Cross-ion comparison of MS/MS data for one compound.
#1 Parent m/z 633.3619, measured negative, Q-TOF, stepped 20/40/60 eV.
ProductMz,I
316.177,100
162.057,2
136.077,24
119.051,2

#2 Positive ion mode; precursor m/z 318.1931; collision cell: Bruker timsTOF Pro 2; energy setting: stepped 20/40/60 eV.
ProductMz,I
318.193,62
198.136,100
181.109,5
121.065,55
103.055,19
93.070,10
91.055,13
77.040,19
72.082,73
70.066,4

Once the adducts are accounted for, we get 317.1846 from 633.3619 as [2M-H]-; 317.1858 from 318.1931 as [M+H]+.
- Provide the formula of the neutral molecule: C16H23N5O2
- Label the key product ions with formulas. from the [M+H]+ precursor, 198.136 C8H16N5O+, 121.065 C8H9O+, 103.055 C8H7+, 77.040 C6H5+, 72.082 C4H10N+
- Structure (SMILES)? c1ccc(C(C)NC(=O)Nc2ccn(CCN(C)C)n2)cc1O
- Chemical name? 3-{1-[2-(dimethylamino)ethyl]-1H-pyrazol-3-yl}-1-[(1S)-1-(3-hydroxyphenyl)ethyl]urea
